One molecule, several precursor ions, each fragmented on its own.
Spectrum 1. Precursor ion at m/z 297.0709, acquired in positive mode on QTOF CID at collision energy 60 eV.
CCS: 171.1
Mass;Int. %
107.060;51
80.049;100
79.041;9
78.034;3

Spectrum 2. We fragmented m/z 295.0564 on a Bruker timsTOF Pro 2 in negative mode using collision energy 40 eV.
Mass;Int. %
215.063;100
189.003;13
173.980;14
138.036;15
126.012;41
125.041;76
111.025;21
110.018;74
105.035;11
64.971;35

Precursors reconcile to 296.0636 from 297.0709 as [M+H]+; 296.0637 from 295.0564 as [M-H]-.
- Which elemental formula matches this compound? C13H13FN2O3S
- What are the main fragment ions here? from the [M+H]+ precursor, 107.060 C6H7N2+; 80.049 C5H6N+; 79.041 C5H5N+; 78.034 C5H4N+
- Structure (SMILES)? COc1cc(S(=O)(=O)NCc2ccncc2)ccc1F
